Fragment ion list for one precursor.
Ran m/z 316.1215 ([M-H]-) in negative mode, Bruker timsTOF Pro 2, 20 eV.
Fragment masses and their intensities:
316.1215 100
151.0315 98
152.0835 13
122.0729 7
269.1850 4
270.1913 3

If [M-H]- is correct, the neutral compound is 316.1215 + 1.0073 = 317.1288 Da.
Mass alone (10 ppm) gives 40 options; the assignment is C15H16FN5O2, error -0.1 ppm, RDBE 10.
Candidate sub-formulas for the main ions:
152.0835 C7H10N3O-, loss of C8H5FN2O
151.0315 C7H4FN2O-, loss of C8H11N3O
122.0729 C6H8N3-, loss of C9H7FN2O2
Fragment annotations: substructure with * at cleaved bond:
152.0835 *C1CCOC1c1nnc(C)[nH]1
151.0315 *Nc1nc2cccc(F)c2o1
We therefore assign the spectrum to Cc1nnc(C2OCCC2CNc2nc3cccc(F)c3o2)[nH]1, a compound of formula C15H16FN5O2.
